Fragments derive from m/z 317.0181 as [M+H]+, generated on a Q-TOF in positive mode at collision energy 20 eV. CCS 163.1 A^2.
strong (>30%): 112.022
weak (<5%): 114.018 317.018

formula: C12H13ClN2O2S2
groups: sulfonamide; benzene ring; thiazole; aryl chloride
smiles: Cc1cccc(Cl)c1S(=O)(=O)NC(C)c1nccs1
name: 2-chloro-6-methyl-N-[(1S)-1-(1,3-thiazol-2-yl)ethyl]benzene-1-sulfonamide
